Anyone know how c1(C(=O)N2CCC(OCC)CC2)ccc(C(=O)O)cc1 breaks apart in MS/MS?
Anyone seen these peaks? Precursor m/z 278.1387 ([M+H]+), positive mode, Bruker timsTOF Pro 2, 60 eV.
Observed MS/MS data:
tall: 121.0293 [C7H5O2+]	149.0264 [C11H3N+] | medium: 75.0235 [C6H3+]	93.0342 [C6H5O+]	103.0180 [C7H3O+] | short: 65.0388 [C5H5+]	74.0157 [C6H2+]	139.0403
Collision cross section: 167.3
